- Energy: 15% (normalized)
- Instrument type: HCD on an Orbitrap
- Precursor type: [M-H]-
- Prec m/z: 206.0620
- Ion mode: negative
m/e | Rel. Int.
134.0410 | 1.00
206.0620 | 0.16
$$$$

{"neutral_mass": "207.0696", "candidate_formulas": "C11H10FNO2 (-1.4 ppm), C6H11ClFN5 (+2.8 ppm), C14H9NO (+4.2 ppm)", "formula": "C11H10FNO2", "precursor_ion": "C11H9FNO2-", "fragments": "134.0410 C8H5FN-", "smiles": "O=C(O)CCn1ccc2ccc(F)cc21", "name": "3-(6-fluoro-1H-indol-1-yl)propanoic acid"}
